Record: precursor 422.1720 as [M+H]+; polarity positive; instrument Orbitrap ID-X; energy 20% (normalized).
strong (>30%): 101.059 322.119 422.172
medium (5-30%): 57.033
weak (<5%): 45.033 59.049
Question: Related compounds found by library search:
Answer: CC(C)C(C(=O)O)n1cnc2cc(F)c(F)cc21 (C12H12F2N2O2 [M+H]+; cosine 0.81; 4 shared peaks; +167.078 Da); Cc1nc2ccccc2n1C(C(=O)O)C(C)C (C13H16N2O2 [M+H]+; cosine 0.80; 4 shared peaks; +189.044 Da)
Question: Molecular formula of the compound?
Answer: C23H23N3O5
Question: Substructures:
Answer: benzene ring; pyridine; pyrimidine
Question: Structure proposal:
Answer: O=c1nc(OCC2COCCO2)cc2n1CCc1cc(OCc3ccccn3)ccc1-2
Question: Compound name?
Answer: GPR84 antagonist 8
